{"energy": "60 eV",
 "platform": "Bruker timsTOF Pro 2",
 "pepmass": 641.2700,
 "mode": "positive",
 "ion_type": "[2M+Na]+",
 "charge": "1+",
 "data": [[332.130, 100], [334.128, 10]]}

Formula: C16H23NO3S
Fragments: 332.130 C16H23NNaO3S+
